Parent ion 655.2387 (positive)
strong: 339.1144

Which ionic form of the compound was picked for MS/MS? [2M+Na]+. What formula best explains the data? C17H20N2O2S. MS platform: Bruker timsTOF Pro 2. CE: 20 eV. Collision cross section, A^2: 242.8.
